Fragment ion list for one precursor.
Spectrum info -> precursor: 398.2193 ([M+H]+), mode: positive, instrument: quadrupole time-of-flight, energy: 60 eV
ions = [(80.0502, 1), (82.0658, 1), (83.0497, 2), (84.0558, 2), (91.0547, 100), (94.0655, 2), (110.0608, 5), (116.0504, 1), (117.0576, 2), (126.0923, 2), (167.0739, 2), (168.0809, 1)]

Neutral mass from [M+H]+: 398.2193 - 1.0073 = 397.2120 Da.
55 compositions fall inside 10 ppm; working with C21H27N5O3 (+1.6 ppm; RDBE 11).
With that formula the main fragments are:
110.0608 C6H8NO+, loss of C15H20N4O2
91.0547 C7H7+, loss of C14H21N5O3; benzyl/tropylium
Pieces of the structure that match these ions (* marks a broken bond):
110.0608 *N1CCC(*)(OC)CC1
91.0547 *Cc1ccccc1
Conclusion: 4-(3-benzyl-1,2,4-oxadiazol-5-yl)-4-methoxy-1-[(5-propyl-1,2,4-oxadiazol-3-yl)methyl]piperidine, C21H27N5O3, CCCc1nc(CN2CCC(OC)(c3nc(Cc4ccccc4)no3)CC2)no1.
